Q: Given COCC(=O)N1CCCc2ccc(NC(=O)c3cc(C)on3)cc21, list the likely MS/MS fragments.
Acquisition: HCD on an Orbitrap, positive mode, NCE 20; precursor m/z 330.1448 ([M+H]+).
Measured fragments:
> 30 %:
270.124
5–30 %:
215.081 228.113 252.113 298.119 330.145
≤ 5 %:
187.086 242.092 256.108
